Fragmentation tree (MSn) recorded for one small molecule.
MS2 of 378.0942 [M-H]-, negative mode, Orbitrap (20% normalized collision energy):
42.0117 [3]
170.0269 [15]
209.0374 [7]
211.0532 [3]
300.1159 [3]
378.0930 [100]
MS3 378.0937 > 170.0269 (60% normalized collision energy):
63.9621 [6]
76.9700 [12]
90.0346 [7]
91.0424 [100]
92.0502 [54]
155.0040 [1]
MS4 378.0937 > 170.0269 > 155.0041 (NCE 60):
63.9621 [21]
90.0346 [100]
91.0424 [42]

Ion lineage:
C17H20N3O3S2- -(C10H12N2OS)-> C7H8NO2S- -(CH3)-> C6H5NO2S-
Formula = C17H21N3O3S2
Smiles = CCCc1cc(C(=O)NN=C(C)c2ccc(NS(C)(=O)=O)cc2)cs1
